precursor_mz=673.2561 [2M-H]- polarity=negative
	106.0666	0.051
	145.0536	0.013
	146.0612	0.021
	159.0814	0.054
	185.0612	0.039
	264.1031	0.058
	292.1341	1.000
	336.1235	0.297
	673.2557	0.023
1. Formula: C20H19NO4
2. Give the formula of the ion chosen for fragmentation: C40H37N2O8-
3. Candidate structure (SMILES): O=C(O)Cc1cccc(NC(=O)C2CC23CCOc2ccccc23)c1
4. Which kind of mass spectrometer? Bruker timsTOF Pro 2
5. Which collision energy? 20/40/60 eV combined
6. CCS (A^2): 249.6
